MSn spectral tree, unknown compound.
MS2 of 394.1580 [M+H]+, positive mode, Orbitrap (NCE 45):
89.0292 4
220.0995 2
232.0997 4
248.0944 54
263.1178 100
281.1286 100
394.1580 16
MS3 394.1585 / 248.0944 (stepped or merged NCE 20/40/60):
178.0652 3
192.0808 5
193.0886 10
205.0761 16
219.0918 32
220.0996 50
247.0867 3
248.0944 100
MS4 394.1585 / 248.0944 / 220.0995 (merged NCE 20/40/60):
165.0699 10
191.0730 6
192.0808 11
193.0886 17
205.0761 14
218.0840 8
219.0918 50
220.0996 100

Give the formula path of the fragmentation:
C22H24N3O2S+, minus C6H12NOS gives C16H12N2O+, minus CO gives C15H12N2+
1. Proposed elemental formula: C22H23N3O2S
2. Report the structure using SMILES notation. COc1cccc(Nc2cc(C(=O)N3CCSCC3)nc3ccc(C)cc23)c1
3. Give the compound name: N-(3-METHOXYPHENYL)-6-METHYL-2-(THIOMORPHOLINE-4-CARBONYL)QUINOLIN-4-AMINE
